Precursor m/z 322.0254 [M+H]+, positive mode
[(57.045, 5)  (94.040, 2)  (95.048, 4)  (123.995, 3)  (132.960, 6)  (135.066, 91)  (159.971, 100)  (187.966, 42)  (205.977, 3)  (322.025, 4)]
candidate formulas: C13H9Cl2N5O (-0.9 ppm), C12H8F4NO3P (+1.0 ppm), C16H10ClF2NS (-2.9 ppm), C17H8NO4P (-3.0 ppm), C15H7F3NO2P (+4.6 ppm); 44 CHNOPSFCl formulas within 5 ppm
formula: C13H9Cl2N5O
precursor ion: C13H10Cl2N5O+
fragments: 187.966 C7H4Cl2NO+, 159.971 C6H4Cl2N+, 135.066 C6H7N4+
smiles: Cc1nnc2ccc(C(=O)Nc3cccc(Cl)c3Cl)nn12
instrument: Orbitrap ID-X
collision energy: 45% (normalized)
